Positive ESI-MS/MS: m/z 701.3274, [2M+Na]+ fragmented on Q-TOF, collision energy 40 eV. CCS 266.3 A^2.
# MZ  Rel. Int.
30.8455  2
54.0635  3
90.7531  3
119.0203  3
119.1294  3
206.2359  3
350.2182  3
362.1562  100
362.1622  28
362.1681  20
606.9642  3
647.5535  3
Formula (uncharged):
C18H21N5O2
SMILES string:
Cc1n[nH]nc1C(=O)N(Cc1ccc(C(=O)NC2CC2)cc1)C1CC1
